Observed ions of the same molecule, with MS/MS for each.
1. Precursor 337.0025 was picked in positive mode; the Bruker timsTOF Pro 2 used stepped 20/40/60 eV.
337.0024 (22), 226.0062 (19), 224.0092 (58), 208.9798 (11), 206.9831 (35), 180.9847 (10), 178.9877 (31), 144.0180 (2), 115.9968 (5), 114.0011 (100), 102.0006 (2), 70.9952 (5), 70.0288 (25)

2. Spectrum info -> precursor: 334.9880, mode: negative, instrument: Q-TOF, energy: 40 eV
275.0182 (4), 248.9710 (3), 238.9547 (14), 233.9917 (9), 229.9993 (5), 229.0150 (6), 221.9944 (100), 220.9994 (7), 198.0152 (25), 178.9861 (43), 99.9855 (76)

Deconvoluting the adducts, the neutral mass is 335.9952 from 337.0025 as [M+H]+, 335.9953 from 334.9880 as [M-H]-.
Composition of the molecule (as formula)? C12H8ClF3N2O2S
Main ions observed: from the [M+H]+ precursor, 224.0092 C8H6ClF3NO+, 178.9877 C7H3ClF3+, 114.0011 C4H4NOS+
Name: 3-chloro-N-[(2-oxo-2,3-dihydro-1,3-thiazol-4-yl)methyl]-5-(trifluoromethyl)benzamide
Give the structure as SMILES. O=C(NCc1csc(=O)[nH]1)c1cc(Cl)cc(C(F)(F)F)c1
